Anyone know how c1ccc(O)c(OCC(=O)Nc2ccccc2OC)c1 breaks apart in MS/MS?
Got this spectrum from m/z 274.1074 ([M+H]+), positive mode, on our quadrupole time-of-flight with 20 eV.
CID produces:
77.0385 5
92.0489 2
95.0494 42
107.0492 2
108.0446 10
109.0519 6
121.0526 6
122.0605 3
123.0447 20
123.0678 5
124.0760 70
134.0605 4
136.0760 100
147.0684 2
164.0717 5
165.0790 32
256.0970 10
274.1074 19
